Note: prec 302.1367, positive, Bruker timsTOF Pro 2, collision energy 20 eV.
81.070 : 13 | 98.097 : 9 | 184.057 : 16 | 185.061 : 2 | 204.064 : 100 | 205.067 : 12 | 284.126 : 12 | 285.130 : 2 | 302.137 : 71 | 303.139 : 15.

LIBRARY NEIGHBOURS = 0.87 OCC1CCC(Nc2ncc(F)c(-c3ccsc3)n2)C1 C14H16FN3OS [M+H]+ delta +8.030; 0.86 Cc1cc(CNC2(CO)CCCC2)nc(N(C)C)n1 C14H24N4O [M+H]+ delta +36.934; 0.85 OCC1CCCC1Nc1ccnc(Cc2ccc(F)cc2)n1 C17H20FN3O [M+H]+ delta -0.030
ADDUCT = [M+H]+
FORMULA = C15H18F3NO2
FRAGMENTS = 284.126 C15H17F3NO+, 204.064 C9H9F3NO+, 184.057 C9H8F2NO+, 98.097 C6H12N+, 81.070 C6H9+
RDBE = 6
SMILES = O=C(Cc1cccc(C(F)(F)F)c1)NC1CCC(O)CC1
